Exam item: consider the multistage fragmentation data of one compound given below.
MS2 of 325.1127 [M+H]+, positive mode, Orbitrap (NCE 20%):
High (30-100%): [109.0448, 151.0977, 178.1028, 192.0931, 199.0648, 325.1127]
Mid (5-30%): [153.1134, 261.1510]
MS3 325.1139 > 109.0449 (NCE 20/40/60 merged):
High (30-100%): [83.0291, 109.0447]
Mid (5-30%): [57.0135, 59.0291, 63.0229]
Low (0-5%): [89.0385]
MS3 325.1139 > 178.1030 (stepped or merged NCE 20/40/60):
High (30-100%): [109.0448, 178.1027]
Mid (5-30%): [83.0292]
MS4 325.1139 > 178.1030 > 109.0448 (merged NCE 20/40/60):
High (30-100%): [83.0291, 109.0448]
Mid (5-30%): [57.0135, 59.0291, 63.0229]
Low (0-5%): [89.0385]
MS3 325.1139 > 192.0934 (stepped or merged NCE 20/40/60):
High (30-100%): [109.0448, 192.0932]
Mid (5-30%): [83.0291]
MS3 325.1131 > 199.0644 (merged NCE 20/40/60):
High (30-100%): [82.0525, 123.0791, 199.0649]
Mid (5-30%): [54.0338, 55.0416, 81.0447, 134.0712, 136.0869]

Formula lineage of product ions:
C14H18FN4O2S+ -(C7H12N4O2S)-> C7H6F+
C14H18FN4O2S+ -(C7H7FO)-> C7H11N4OS+
{"formula": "C14H17FN4O2S", "smiles": "c1cc(F)cc(CS(=O)(=O)N2CCCC2c2n[nH]c(C)n2)c1", "name": "3-{1-[(3-FLUOROPHENYL)METHANESULFONYL]PYRROLIDIN-2-YL}-5-METHYL-4H-1,2,4-TRIAZOLE"}
